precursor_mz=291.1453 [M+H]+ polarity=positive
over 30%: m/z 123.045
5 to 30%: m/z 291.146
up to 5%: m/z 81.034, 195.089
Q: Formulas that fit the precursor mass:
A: C14H18N4O3 (+0.5 ppm), C9H19ClN8O (+3.4 ppm), C12H15FN8 (-8.1 ppm), C10H14N10O (+9.7 ppm); 20 CHNOPSFCl formulas within 10 ppm
Q: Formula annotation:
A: C14H18N4O3
Q: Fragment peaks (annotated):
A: 123.045 C7H7O2+, 81.034 C5H5O+
Q: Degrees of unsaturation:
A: 8
Q: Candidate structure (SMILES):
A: Cc1cc(C(=O)N2CCC(O)(Cn3ccnn3)C2)c(C)o1
Q: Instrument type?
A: Bruker timsTOF Pro 2
Q: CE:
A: 20/40/60 eV combined
Q: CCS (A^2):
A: 164.4
